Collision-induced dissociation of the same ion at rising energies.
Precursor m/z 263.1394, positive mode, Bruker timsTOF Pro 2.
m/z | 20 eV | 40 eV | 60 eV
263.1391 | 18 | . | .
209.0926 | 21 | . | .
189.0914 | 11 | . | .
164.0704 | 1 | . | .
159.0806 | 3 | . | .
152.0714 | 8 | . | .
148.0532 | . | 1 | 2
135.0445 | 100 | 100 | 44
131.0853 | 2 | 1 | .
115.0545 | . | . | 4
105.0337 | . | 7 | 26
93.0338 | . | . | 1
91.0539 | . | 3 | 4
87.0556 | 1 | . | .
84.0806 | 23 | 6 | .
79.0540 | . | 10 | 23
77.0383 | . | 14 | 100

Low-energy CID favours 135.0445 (C8H7O2+), whereas high-energy CID favours 77.0383 (C6H5+).
The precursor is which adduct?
[M+H]+
What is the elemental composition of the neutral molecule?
C14H18N2O3
What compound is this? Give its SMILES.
O=C(CNCC1CC1)NCc1cccc2c1OCO2
